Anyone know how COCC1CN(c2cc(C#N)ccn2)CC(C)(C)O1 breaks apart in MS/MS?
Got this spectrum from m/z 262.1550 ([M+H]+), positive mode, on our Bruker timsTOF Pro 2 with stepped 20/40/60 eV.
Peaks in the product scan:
dominant, above 30% of base peak: [262.1553]
intermediate, 5-30%: [103.0297, 132.0564, 144.0570, 156.0574, 158.0720, 170.0723, 186.1036, 190.0985, 230.1295, 244.1449]
CCS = 159.8
